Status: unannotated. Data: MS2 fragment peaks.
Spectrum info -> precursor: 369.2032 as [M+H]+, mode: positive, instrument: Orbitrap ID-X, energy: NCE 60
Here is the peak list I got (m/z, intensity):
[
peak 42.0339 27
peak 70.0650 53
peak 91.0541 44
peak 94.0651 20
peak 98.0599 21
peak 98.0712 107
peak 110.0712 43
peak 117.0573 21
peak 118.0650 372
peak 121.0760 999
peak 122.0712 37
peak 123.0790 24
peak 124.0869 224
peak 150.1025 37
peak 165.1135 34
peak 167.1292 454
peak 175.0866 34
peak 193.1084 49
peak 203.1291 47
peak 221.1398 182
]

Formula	C19H24N6O2
Smiles	CN1C(=O)CC(C(=O)N2CCN(c3nccn3C)CC2)C1c1cccnc1
